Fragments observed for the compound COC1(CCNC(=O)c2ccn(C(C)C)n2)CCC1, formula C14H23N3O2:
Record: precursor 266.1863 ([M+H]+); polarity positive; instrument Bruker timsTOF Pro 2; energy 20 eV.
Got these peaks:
79.055   2 C6H7+,
81.070   8 C6H9+,
137.071   98 C7H9N2O+,
154.098   100 C7H12N3O+,
166.098   53 C8H12N3O+,
234.161   65 C13H20N3O+,
266.189   2 C14H24N3O2+
CCS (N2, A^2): 165.0
